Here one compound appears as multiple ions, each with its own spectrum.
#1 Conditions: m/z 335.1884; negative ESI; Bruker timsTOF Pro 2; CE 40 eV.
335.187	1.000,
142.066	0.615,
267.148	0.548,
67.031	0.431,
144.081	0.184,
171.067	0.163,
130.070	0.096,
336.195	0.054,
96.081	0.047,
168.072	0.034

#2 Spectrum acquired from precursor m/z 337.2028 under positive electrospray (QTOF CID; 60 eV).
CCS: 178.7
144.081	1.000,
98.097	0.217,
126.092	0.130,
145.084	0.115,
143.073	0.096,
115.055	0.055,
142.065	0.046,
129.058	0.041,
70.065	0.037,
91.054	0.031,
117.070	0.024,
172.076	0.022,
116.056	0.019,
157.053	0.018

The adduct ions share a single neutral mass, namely 336.1957 from 335.1884 as [M-H]-, 336.1955 from 337.2028 as [M+H]+.
Formula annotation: C20H24N4O
Q: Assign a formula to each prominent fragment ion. from the [M+H]+ precursor, 144.081 C10H10N+, 143.073 C10H9N+, 126.092 C7H12NO+, 115.055 C9H7+, 98.097 C6H12N+
SMILES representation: Cc1ccc2c(CC(=O)N3CCCCC3Cn3cccn3)c[nH]c2c1
